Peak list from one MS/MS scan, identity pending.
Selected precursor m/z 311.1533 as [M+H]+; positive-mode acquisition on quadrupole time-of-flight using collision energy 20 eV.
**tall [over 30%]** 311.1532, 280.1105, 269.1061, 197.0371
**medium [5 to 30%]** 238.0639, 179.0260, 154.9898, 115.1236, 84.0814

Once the [M+H]+ adduct is accounted for, M = 311.1533 - 1.0073 = 310.1460 Da.
Accurate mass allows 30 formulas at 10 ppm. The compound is C16H23ClN2O2 (+3.9 ppm, 6 rings plus double bonds).
Given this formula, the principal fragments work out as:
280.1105 C15H19ClNO2+, loss of methylamine (CH5N)
269.1061 C13H18ClN2O2+, loss of propene (C3H6)
238.0639 C12H13ClNO2+, loss of C4H11N
197.0371 C10H10ClO2+, loss of C6H14N2
154.9898 C7H4ClO2+, loss of C9H20N2
115.1236 C6H15N2+, loss of C10H9ClO2
84.0814 C5H10N+, loss of C11H14ClNO2; tetrahydropyridinium (piperidine type)
The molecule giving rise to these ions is CNC1CCCN(C(=O)c2cc(Cl)ccc2OC(C)C)C1 (C16H23ClN2O2).
